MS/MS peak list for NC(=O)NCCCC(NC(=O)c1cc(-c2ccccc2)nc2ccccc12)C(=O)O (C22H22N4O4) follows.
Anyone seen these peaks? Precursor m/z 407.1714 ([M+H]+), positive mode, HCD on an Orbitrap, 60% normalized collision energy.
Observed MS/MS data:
-----
70.065, 5 = C4H8N+
204.081, 100 = C15H10N+
205.088, 17 = C15H11N+
206.096, 8 = C15H12N+
222.092, 2
231.092, 11 = C16H11N2+
232.076, 8 = C16H10NO+
237.078, 4
249.102, 19 = C16H13N2O+
250.086, 4
275.081, 15 = C17H11N2O2+
289.134, 5 = C19H17N2O+
316.144, 6 = C20H18N3O+
344.139, 3 = C21H18N3O2+
346.156, 3 = C21H20N3O2+
-----
